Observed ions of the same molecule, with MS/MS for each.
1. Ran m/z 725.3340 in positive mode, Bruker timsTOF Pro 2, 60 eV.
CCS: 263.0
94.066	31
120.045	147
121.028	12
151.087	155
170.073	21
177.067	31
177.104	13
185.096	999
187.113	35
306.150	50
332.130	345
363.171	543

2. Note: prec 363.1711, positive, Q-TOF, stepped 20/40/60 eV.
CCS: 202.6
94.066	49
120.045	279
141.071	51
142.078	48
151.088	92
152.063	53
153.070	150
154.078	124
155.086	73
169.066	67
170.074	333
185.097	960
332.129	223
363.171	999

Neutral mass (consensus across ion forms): 362.1634 from 725.3340 as [2M+H]+; 362.1638 from 363.1711 as [M+H]+
Question: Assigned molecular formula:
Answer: C22H22N2O3
Question: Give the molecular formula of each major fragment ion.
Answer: from the [2M+H]+ precursor, 363.171 C22H23N2O3+, 332.130 C21H18NO3+, 185.096 C13H13O+, 151.087 C8H11N2O+, 120.045 C7H6NO+
Question: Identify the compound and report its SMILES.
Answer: c1cc2cc(OC)ccc2cc1C(C)C(=O)Nc1ccc(C(=O)NC)cc1
Question: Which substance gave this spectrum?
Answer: 4-[2-(6-methoxynaphthalen-2-yl)propanamido]-N-methylbenzamide
